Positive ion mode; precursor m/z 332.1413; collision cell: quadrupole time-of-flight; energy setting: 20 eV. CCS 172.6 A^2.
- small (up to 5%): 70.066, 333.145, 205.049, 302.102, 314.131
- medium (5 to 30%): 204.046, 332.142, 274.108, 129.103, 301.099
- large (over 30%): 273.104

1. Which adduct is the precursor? [M+H]+
2. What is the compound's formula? C17H18FN3O3
3. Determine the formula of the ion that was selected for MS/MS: C17H19FN3O3+
4. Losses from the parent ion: CH5N (methylamine) to 301.099
5. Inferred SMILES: Fc1ccc(-c2nc(CC(=O)N3CCCC3C(=O)NC)co2)cc1
6. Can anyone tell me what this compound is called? 1-{2-[2-(4-fluorophenyl)-1,3-oxazol-4-yl]acetyl}-N-methylpyrrolidine-2-carboxamide
